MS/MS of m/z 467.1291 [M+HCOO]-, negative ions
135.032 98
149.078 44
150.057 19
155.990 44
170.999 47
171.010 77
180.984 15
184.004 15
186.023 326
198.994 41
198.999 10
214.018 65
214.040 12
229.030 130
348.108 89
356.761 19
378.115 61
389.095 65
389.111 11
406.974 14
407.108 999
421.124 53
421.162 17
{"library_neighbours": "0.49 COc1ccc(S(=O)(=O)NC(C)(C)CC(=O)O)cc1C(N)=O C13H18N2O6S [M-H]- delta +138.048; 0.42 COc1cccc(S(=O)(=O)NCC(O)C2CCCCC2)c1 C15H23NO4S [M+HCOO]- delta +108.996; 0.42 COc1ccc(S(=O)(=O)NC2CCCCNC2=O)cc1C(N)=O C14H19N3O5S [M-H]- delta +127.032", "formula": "C20H23FN2O5S", "rdbe": "10", "smiles": "COc1ccc(S(=O)(=O)N2CCC(CO)(Cc3ccc(F)cc3)C2)cc1C(N)=O", "instrument": "Bruker timsTOF Pro 2", "collision_energy": "40 eV", "ccs": "200.9"}
